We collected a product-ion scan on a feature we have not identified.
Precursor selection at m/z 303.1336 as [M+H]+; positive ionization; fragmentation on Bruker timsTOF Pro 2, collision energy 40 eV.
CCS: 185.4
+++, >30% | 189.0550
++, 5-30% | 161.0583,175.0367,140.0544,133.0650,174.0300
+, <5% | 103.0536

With [M+H]+ as the ion type, we get M = 303.1336 - 1.0073 = 302.1263.
How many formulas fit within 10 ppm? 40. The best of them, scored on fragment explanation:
C16H18N2O4 -1.1 ppm, 94%
C11H19ClN6O2 +1.7 ppm, 93%
C14H15FN6O -9.3 ppm, 96%
Parsimony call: C16H18N2O4 (-1.1 ppm, RDBE 9) beats C14H15FN6O, which covers the fragments equally but needs more heteroatom kinds.
So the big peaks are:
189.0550 C11H9O3+, loss of C5H10N2O
175.0367 C10H7O3+, loss of C6H12N2O
174.0300 C10H6O3+, loss of C6H13N2O
161.0583 C10H9O2+, loss of C6H10N2O2
133.0650 C9H9O+, loss of C7H10N2O3
103.0536 C8H7+, loss of C8H12N2O4
So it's COc1ccc2oc(C)c(C(=O)N3CCNC(=O)CC3)c2c1, which fits C16H18N2O4.
